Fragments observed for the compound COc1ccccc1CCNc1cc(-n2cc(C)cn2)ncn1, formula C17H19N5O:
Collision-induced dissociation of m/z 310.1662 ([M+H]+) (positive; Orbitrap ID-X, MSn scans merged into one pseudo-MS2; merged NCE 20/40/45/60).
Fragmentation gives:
51.0229 51
77.0384 44 C6H5+
79.0541 48 C6H7+
91.0541 68 C7H7+
103.0541 79 C8H7+
105.0697 85 C8H9+
120.0567 40
135.0802 100 C9H11O+
